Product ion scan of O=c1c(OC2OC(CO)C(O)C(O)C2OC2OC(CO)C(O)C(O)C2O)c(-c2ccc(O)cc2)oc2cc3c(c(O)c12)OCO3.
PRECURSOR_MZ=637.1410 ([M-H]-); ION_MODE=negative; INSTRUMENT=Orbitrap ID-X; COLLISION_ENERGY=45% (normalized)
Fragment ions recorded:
mz = [178.9980, 255.0284, 283.0232, 284.0308, 285.0389, 311.0180, 312.0256, 313.0334];
intensity = [67, 92, 235, 99, 102, 53, 1000, 406];
label = ["", "C14H7O5-", "C15H7O6-", "C15H8O6-", "C15H9O6-", "C16H7O7-", "C16H8O7-", "C16H9O7-"]
